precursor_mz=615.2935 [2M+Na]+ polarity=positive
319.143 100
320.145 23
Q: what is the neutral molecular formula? C18H20N2O2. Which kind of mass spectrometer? Bruker timsTOF Pro 2. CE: 20/40/60 eV combined. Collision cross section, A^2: 237.2.
